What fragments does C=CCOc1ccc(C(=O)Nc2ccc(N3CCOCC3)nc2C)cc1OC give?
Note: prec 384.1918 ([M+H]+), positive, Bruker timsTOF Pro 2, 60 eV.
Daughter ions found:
large, over 30% | 149.0240 [C8H5O3+],298.1191 [C16H16N3O3+],149.0954 [C10H13O+],148.0877 [C8H10N3+],342.1449 [C18H20N3O4+],150.1026 [C8H12N3+],193.1216,121.0290 [C7H5O2+]
medium, 5 to 30% | 151.0872 [C8H11N2O+],296.1032 [C16H14N3O3+],176.0824 [C9H10N3O+],256.1091 [C14H14N3O2+],133.0763 [C8H9N2+],136.0872 [C7H10N3+],135.0794 [C9H11O+],255.0769 [C14H11N2O3+]
Collision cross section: 208.2
